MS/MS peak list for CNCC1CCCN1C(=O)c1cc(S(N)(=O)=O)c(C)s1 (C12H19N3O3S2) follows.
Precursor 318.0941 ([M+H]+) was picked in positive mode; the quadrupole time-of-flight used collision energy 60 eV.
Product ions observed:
strong (>30%): 94.996 186.953
medium (5-30%): 122.991 130.963 138.986 157.950 158.958 203.979
CCS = 178.3
